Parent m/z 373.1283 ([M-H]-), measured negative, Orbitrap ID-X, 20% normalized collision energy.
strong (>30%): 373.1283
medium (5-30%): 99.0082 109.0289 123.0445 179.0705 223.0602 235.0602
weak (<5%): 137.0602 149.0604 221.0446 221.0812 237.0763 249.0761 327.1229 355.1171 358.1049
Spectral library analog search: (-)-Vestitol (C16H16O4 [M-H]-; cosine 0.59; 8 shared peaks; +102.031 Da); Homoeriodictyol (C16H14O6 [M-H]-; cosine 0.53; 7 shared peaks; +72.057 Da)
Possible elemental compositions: C16H26F4OS2 (-1.5 ppm), C15H29Cl2FN2OS (-1.6 ppm), C20H22O7 (-2.6 ppm), C15H19N8O2P (-3.4 ppm); 56 CHNOPSFCl formulas within 5 ppm
Assigned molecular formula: C20H22O7
Which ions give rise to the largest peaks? 327.1229 C19H19O5-, 235.0602 C12H11O5-, 223.0602 C11H11O5-, 221.0446 C11H9O5-, 179.0705 C10H11O3-, 123.0445 C7H7O2-, 109.0289 C6H5O2-, 99.0082 C4H3O3-
What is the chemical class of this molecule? Furanoid lignans / Tetrahydrofuran lignans
Natural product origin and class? Shikimates and Phenylpropanoids; Lignans; Dibenzylbutyrolactone lignans
Structure, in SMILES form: COc1cc(CC2COC(=O)C2(O)Cc2ccc(O)c(OC)c2)ccc1O
Anyone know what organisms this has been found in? Wikstroemia indica, Trachelospermum axillare, Bupleurum salicifolium, Trachelospermum asiaticum and others
